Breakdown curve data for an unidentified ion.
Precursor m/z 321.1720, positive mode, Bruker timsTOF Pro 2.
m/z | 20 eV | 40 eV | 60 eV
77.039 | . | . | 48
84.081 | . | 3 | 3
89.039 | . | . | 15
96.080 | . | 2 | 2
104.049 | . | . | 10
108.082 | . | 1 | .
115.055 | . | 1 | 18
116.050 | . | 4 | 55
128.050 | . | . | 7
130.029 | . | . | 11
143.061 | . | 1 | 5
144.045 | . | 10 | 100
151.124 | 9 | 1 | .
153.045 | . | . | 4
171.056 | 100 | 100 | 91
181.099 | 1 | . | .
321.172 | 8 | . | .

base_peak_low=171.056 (C10H7N2O+); base_peak_high=144.045 (C9H6NO+)
Adduct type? [M+H]+
Top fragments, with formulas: 171.056 C10H7N2O+, 144.045 C9H6NO+, 130.029 C8H4NO+, 116.050 C8H6N+, 115.055 C9H7+, 104.049 C7H6N+, 89.039 C7H5+, 77.039 C6H5+
Chemical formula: C19H20N4O
In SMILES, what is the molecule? O=C(c1c[nH]nc1-c1ccccc1)N1CCC(n2cccc2)CC1
